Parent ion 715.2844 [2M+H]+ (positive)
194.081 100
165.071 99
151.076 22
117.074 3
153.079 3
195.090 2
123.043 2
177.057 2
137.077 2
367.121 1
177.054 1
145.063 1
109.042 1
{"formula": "C20H20FNO4", "precursor_ion": "C40H41F2N2O8+", "fragments": "194.081 C10H12NO3+; 165.071 C10H10FO+; 151.076 C9H11O2+", "name": "N-(9-fluoro-2,3,4,5-tetrahydro-1-benzoxepin-5-yl)-3,4-dihydro-2H-1,5-benzodioxepine-7-carboxamide", "smiles": "O=C(NC1CCCOc2c(F)cccc21)c1ccc2c(c1)OCCCO2", "instrument": "Bruker timsTOF Pro 2", "collision_energy": "60 eV", "ccs": "260.2"}
